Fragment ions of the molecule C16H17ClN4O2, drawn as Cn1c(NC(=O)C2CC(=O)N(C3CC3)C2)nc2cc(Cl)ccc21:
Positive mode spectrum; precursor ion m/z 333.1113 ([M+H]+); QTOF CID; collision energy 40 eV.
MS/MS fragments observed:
mz=276.054 intensity=325; mz=264.054 intensity=150; mz=248.060 intensity=175; mz=236.060 intensity=625; mz=208.028 intensity=723; mz=194.049 intensity=275; mz=182.049 intensity=999
